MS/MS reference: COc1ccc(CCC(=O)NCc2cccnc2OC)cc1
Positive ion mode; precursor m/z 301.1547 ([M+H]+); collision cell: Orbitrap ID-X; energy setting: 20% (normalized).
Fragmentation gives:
mz,intensity
122.060,100
301.155,32
108.044,22
110.060,15
139.086,12
125.071,5
121.064,4
284.129,4
